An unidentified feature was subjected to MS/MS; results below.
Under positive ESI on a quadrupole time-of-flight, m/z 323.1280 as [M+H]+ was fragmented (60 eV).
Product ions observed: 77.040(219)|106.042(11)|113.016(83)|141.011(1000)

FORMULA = C15H19ClN4O2
SMILES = CN(Cc1cc(O)ccc1Cl)Cc1nnc2n1CCOCC2
